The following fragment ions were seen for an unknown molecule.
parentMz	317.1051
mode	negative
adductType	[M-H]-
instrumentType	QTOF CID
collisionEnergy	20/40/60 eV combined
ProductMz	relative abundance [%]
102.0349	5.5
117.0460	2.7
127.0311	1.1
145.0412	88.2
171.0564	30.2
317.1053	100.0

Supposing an [M-H]- ion, M works out to 317.1051 + 1.0073 = 318.1124 Da.
Accurate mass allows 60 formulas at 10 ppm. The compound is C18H14N4O2 (+2.2 ppm, 14 rings plus double bonds).
Product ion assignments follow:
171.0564 C10H7N2O-, loss of C8H6N2O
145.0412 C8H5N2O-, loss of C10H8N2O
Structural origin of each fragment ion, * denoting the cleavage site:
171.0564 *C(=O)Nc1ccc2[nH]c(C)cc2c1
145.0412 *c1n[nH]c(=O)c2ccccc12
The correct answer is N-(2-methyl-1H-indol-5-yl)-4-oxo-3,4-dihydrophthalazine-1-carboxamide, C18H14N4O2, SMILES c1ccc2c(=O)[nH]nc(C(=O)Nc3ccc4[nH]c(C)cc4c3)c2c1.
